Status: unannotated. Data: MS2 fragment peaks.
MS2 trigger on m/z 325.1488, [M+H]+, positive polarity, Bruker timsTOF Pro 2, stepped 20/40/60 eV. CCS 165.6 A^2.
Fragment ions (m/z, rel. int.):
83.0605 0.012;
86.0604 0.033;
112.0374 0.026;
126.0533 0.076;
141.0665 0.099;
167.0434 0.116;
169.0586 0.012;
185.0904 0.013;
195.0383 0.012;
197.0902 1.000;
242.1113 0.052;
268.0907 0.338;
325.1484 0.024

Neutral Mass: 324.1409
Precursor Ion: C12H20F3N4O3+
Formula: C12H19F3N4O3
Groups: amide; tertiary amine; urea; trifluoromethyl
Smiles: CN(C)C(=O)CN(CC(=O)NC(=O)NC1CC1)CC(F)(F)F
